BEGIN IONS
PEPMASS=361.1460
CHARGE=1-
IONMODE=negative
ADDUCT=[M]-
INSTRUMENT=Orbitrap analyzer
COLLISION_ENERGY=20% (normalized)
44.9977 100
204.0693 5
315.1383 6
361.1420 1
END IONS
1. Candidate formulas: C10H27N5O5S2 (+0.3 ppm), C11H17F6N7 (+1.4 ppm), C18H23N3O3S (-1.6 ppm), C19H24NO4P (+3.2 ppm), C10H22ClF2N7O3 (+3.8 ppm); 39 CHNOPSFCl formulas within 5 ppm
2. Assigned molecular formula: C18H23N3O3S
3. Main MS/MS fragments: 44.9977 CHO2-
4. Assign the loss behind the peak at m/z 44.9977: C17H22N3OS
